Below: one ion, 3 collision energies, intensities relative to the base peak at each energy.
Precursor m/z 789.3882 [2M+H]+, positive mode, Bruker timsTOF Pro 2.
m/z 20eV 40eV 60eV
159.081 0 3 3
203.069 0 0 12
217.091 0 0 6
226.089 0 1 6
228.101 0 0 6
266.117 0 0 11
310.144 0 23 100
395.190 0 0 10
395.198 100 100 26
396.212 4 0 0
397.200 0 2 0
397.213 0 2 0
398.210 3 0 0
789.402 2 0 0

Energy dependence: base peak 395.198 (C23H27N2O4+) at low CE -> 310.144 (C19H20NO3+) at high CE.
{"formula": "C23H26N2O4", "smiles": "O=C(Nc1cccc(CN2CCCC2=O)c1)c1ccc(OCC2CCCO2)cc1"}
